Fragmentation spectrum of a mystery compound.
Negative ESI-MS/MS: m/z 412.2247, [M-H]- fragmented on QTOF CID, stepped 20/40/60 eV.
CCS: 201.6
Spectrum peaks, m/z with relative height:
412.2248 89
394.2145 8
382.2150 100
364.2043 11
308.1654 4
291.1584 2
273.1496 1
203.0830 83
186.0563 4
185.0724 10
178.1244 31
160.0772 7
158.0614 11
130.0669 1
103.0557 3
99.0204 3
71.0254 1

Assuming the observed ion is [M-H]-, M is 412.2247 + 1.0073 = 413.2320 Da.
Formula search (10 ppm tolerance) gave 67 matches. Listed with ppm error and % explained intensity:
C16H31N9O2S -0.4 ppm, 98%
C23H31N3O4 +1.3 ppm, 100%
C17H32N7O3P +3.8 ppm, 100%
C16H28FN9O3 +5.0 ppm, 100%
Fragment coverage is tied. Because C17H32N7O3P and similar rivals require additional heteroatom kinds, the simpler C23H31N3O4 is chosen (+1.3 ppm; RDBE 10).
Formulas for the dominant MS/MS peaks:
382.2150 C22H28N3O3-, loss of formaldehyde (CH2O)
364.2043 C22H26N3O2-, loss of CH4O2
203.0830 C11H11N2O2-, loss of C12H19NO2
178.1244 C11H16NO-, loss of C12H14N2O3
158.0614 C10H8NO-, loss of C13H22N2O3
Fragment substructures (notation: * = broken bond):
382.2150 *C(NC(=O)C(Cc1ccccc1)NC(=O)C12CC3CC(CC(C3)C1)C2)C(N)=O
203.0830 *C(Cc1ccccc1)C(=O)NC(*)C(N)=O
178.1244 *NC(=O)C12CC3CC(CC(C3)C1)C2
The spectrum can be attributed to 2-[(adamantan-1-yl)formamido]-N-[(1S)-1-carbamoyl-2-hydroxyethyl]-3-phenylpropanamide, C23H31N3O4, NC(=O)C(CO)NC(=O)C(Cc1ccccc1)NC(=O)C12CC3CC(CC(C3)C1)C2.
